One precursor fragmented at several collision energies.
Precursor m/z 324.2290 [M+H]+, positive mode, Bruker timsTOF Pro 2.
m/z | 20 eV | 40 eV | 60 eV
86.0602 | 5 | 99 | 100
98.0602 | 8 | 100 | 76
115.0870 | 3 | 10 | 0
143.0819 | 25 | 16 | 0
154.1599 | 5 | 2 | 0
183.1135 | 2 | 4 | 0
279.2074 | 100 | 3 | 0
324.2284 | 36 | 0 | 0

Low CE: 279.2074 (C16H27N2O2+) most intense. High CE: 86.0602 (C4H8NO+) most intense.
1. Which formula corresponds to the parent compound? C17H29N3O3
2. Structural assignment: CC1CCC(N(C(=O)CN2CCOCC2C(N)=O)C2CC2)CC1
